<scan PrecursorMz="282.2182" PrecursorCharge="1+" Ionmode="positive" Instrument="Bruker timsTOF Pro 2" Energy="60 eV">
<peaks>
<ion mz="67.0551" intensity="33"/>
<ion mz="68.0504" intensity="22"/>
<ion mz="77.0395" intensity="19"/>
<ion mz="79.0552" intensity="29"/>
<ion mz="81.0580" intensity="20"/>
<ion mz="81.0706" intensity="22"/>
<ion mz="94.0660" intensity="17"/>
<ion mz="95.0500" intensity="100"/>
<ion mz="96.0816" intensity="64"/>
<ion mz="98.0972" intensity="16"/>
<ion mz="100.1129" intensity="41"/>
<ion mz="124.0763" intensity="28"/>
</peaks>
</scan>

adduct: [M+H]+
formula: C15H27N3O2
smiles: CNC(=O)C1CCCC1NCC(=O)N1CCCCCC1
